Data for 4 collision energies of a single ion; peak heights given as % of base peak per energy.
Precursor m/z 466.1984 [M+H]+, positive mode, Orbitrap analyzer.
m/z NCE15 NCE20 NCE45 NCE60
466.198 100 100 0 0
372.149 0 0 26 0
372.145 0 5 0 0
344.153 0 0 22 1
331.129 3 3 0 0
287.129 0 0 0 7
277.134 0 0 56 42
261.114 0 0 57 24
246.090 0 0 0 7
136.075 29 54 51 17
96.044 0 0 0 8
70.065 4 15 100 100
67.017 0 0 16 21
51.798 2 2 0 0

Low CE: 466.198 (C26H24N7O2+) most intense. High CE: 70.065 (C4H8N+) most intense.
Question: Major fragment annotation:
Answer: 261.114 C16H13N4+, 136.075 C8H10NO+, 70.065 C4H8N+, 67.017 C4H3O+
Question: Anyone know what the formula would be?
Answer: C26H23N7O2
Question: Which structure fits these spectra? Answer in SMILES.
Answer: CC#CC(=O)N1CCCC1c1nc(-c2ccc(C(=O)Nc3ccccn3)cc2)c2c(N)nccn12
Question: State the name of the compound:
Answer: Acalabrutinib
